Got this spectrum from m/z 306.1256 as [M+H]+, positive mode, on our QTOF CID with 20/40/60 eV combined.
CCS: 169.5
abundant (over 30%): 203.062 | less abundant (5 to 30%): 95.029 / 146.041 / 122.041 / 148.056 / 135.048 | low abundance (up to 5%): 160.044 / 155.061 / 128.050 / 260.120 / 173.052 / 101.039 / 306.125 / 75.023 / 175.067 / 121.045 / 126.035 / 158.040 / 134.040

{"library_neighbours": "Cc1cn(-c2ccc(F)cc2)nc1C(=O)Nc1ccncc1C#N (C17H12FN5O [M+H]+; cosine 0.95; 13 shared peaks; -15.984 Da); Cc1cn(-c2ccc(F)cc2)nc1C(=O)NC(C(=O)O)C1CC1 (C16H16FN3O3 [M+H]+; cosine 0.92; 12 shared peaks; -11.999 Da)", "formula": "C15H16FN3O3", "groups": "carboxylic acid; amide; benzene ring; pyrazole; aryl fluoride", "smiles": "Cc1cn(-c2ccc(F)cc2)nc1C(=O)N(C)C(C)C(=O)O"}
